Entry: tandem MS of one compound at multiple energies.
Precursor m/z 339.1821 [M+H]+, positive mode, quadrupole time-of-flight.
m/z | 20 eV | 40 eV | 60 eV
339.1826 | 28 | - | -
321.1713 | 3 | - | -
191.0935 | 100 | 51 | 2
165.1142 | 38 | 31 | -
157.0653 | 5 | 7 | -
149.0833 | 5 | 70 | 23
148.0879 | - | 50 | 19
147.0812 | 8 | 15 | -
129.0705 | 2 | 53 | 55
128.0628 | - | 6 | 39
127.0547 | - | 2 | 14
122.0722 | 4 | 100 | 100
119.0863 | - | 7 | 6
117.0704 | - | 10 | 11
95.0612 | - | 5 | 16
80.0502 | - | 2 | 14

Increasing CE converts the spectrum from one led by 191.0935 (C9H11N4O+) to one led by 122.0722 (C6H8N3+).
- What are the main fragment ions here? 191.0935 C9H11N4O+; 165.1142 C8H13N4+; 149.0833 C7H9N4+; 148.0879 C8H10N3+; 147.0812 C10H11O+; 129.0705 C10H9+; 128.0628 C10H8+; 127.0547 C10H7+
- Assigned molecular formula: C19H22N4O2
- Assigned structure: O=C(N1CCN(c2ncccn2)CC1)C1(O)CCc2ccccc2C1
